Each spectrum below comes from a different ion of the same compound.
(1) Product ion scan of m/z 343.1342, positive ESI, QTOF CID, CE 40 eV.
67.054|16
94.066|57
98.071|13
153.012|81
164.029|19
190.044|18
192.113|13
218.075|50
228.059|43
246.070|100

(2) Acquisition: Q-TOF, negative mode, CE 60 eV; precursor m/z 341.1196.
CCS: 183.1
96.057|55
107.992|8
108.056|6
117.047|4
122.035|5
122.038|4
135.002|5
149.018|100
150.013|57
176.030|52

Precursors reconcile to 342.1269 from 343.1342 as [M+H]+; 342.1269 from 341.1196 as [M-H]-.
Determine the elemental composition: C16H18N6OS. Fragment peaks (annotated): from the [M-H]- precursor, 176.030 C8H6N3S-, 150.013 C6H4N3S-, 149.018 C7H5N2S-, 108.056 C5H6N3-, 96.057 C4H6N3-. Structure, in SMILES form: c1c(C)n[nH]c1NC(=O)C1CCCN(c2ncnc3sccc23)C1.
